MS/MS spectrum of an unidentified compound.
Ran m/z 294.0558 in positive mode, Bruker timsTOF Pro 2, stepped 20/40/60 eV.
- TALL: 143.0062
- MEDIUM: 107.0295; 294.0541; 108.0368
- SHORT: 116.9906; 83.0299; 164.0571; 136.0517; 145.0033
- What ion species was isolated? [M+H]+
- Best-fit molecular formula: C12H9ClFN5O
- Which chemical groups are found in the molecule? benzene ring, pyrazole, aryl fluoride, aryl chloride
- Elucidated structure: Cn1ncc2c(=O)n(Cc3c(F)cccc3Cl)nnc21
